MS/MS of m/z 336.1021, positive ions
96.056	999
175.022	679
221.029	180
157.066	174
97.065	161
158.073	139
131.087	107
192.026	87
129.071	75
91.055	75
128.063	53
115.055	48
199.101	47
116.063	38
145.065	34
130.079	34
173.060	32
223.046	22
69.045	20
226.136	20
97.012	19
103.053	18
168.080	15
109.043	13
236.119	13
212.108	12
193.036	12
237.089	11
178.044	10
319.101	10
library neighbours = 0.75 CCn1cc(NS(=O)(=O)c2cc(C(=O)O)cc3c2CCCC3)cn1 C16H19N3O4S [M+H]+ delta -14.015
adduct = [M+H]+
neutral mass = 335.0940
formula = C15H17N3O4S
fragments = 175.022 C10H7OS+, 157.066 C11H9O+, 131.087 C10H11+, 129.071 C10H9+, 96.056 C4H6N3+
smiles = C(=O)(O)c1cc2c(c(S(=O)(=O)Nc3cnn(C)c3)c1)CCCC2
instrument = Bruker timsTOF Pro 2
collision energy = 40 eV
ccs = 179.5
